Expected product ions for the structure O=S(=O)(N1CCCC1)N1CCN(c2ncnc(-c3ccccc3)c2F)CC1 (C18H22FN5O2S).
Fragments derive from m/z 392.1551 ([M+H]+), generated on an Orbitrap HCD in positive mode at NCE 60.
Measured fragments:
m/z 124.056(27%),174.059(32%) [C7H12NO2S+],190.078(26%) [C10H9FN3+],202.078(57%) [C11H9FN3+],203.085(69%),204.093(14%) [C11H11FN3+],210.103(48%) [C13H12N3+],212.118(20%) [C13H14N3+],216.093(55%) [C12H11FN3+],230.109(100%) [C13H13FN3+],237.113(10%) [C14H13N4+],257.120(62%) [C14H14FN4+].
